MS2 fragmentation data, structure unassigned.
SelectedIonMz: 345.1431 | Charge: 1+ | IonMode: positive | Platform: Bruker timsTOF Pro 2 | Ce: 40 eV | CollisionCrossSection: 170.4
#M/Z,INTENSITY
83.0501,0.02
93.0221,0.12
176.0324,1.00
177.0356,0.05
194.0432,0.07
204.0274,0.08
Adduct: [M+H]+
Formula: C16H19F3N2O3
Smiles: O=C(c1cccc(OCC(F)(F)F)n1)N(CC1CCOC1)C1CC1
Name: N-cyclopropyl-N-[(oxolan-3-yl)methyl]-6-(2,2,2-trifluoroethoxy)pyridine-2-carboxamide
